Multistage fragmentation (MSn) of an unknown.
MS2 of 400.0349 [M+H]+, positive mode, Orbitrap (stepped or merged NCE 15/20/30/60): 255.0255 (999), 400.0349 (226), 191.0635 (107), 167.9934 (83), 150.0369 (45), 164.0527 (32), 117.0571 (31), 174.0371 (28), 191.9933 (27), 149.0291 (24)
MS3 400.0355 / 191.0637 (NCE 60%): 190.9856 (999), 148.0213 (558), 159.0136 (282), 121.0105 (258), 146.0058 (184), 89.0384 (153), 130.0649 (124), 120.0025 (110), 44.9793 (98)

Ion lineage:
C16H16ClFN3O2S2+, minus C6H5ClFNO2S gives C10H11N2S+
FORMULA: C16H15ClFN3O2S2
SMILES: Cc1cc(-c2c(C)sc(C)c2S(=O)(=O)Nc2ccc(F)c(Cl)c2)n[nH]1
